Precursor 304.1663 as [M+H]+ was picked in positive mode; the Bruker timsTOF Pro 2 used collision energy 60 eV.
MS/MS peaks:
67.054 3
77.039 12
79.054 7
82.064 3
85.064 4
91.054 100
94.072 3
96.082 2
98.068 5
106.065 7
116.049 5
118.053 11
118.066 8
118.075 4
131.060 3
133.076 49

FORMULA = C16H21N3O3
GROUPS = alcohol, secondary amine, benzene ring
SMILES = Cc1cccc(-c2noc(CNC3(CO)CCOCC3)n2)c1
NAME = [4-({[3-(3-methylphenyl)-1,2,4-oxadiazol-5-yl]methyl}amino)oxan-4-yl]methanol
